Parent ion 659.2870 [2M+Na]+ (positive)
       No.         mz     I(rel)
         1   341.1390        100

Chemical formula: C16H19FN4O2. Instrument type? Bruker timsTOF Pro 2. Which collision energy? stepped 20/40/60 eV. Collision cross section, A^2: 249.7.
